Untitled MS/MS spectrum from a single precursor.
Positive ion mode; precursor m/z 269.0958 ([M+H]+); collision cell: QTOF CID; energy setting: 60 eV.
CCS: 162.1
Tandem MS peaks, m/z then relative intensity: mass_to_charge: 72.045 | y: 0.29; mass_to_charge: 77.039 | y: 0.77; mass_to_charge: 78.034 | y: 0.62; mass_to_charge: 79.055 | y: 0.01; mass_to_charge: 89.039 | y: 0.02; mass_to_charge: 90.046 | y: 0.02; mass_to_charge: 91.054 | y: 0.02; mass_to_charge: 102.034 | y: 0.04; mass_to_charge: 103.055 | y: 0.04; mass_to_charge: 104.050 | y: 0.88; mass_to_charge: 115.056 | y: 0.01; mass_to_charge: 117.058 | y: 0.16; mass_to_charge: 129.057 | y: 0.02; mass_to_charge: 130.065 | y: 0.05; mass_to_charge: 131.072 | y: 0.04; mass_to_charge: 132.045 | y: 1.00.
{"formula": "C12H16N2O3S", "smiles": "CN(C)C(=O)c1ccc(N2CCCS2(=O)=O)cc1"}
